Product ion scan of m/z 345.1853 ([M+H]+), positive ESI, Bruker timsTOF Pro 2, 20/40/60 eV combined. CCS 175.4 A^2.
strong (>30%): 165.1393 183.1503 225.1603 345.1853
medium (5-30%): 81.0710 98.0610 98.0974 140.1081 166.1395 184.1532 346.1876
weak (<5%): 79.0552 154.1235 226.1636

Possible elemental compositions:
C16H26ClFN4O (+0.3 ppm), C12H27F2N4O3P (-2.5 ppm), C13H27ClF2N4O2 (-3.0 ppm), C16H28N2O4S (+3.0 ppm); 50 CHNOPSFCl formulas within 10 ppm
Give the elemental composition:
C16H28N2O4S
Determine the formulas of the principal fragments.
225.1603 C12H21N2O2+, 183.1503 C10H19N2O+, 165.1393 C10H17N2+, 140.1081 C8H14NO+, 98.0974 C6H12N+, 98.0610 C5H8NO+, 81.0710 C6H9+
Substructures:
amide, lactam, sulfone, piperidine
Best-matching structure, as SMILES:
CC(C)(C)S(=O)(=O)CC(=O)N1CCCCC1CN1CCCC1=O
